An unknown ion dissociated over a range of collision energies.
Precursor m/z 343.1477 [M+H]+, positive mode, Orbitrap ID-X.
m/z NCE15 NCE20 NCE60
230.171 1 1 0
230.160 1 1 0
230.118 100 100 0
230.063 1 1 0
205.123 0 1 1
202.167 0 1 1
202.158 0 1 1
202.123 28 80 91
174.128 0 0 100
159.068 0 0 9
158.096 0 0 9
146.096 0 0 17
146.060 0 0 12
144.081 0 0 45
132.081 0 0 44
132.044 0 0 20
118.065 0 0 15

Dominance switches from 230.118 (C14H16NO2+) to 174.128 (C12H16N+) across the collision energy range.
Q: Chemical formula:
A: C19H22N2O2S
Q: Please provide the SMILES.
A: CCC(C(=O)NCc1cccs1)N1C(=O)CCCc2ccccc21
Q: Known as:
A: 2-(2-OXO-2,3,4,5-TETRAHYDRO-1H-1-BENZAZEPIN-1-YL)-N-[(THIOPHEN-2-YL)METHYL]BUTANAMIDE
